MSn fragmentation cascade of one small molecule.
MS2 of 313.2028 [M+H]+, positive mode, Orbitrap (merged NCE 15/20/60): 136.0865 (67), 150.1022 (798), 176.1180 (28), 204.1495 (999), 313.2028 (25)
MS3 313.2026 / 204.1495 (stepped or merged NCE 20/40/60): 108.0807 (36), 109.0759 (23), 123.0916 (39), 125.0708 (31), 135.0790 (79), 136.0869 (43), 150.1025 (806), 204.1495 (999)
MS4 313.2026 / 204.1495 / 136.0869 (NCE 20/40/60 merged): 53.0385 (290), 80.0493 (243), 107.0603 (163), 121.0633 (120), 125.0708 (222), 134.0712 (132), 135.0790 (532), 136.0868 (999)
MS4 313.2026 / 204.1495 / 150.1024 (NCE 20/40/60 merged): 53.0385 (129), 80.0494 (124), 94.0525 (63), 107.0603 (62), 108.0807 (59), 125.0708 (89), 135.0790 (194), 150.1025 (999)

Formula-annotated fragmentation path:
C18H25N4O+, minus C6H7NO gives C12H18N3+, minus C5H8 gives C7H10N3+
C18H25N4O+, minus C6H7NO gives C12H18N3+, minus C4H6 gives C8H12N3+
formula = C18H24N4O
smiles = CCc1cnc(N2CCCC(COc3ccnc(C)c3)C2)nc1
